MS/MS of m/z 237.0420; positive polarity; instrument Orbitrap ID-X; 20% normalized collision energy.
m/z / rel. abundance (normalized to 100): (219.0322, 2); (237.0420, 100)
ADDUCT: [M+H]+
NEUTRAL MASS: 236.0353
FORMULA: C11H9ClN2O2
GROUPS: carboxylic acid, benzene ring, pyrazole, aryl chloride
SMILES: Cc1cn(-c2ccccc2Cl)nc1C(=O)O
